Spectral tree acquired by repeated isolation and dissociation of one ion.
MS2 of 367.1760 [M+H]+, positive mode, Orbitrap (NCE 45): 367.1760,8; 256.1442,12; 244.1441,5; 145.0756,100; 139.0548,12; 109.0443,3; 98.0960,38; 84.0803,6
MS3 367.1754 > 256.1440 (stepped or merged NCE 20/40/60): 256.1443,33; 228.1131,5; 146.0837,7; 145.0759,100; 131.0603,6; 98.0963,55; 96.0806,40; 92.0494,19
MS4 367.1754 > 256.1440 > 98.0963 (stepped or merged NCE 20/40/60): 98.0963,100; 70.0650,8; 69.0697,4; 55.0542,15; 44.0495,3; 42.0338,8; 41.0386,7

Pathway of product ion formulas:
C20H23N4O3+ -(C5H5NO2)-> C15H18N3O+ -(C9H6N2O)-> C6H12N+
FORMULA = C20H22N4O3
SMILES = O=C(NCc1nc2ccccc2n1CC(=O)N1CCCCC1)c1ccco1
